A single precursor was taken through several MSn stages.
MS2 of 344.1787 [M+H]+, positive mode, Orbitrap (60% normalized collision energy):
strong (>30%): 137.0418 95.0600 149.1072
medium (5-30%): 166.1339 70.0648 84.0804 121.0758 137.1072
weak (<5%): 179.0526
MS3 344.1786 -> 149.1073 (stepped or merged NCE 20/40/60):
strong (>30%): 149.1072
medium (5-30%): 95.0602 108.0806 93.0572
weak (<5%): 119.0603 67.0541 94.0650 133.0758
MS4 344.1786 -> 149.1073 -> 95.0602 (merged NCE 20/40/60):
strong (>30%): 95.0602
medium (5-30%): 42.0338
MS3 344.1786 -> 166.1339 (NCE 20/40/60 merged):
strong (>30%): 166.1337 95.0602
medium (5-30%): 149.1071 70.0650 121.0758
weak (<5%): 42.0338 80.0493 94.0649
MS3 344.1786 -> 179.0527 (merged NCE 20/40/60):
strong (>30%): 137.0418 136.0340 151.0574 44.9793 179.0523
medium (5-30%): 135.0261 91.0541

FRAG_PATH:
C19H26N3OS+ -(C10H13NOS)-> C9H13N2+ -(C4H6)-> C5H7N2+
C19H26N3OS+ -(C10H10OS)-> C9H16N3+
C19H26N3OS+ -(C9H15N3)-> C10H11OS+
1. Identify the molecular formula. C19H25N3OS
2. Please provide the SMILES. CSc1ccc(CCC(=O)N2CCCC(c3cnn(C)c3)C2)cc1
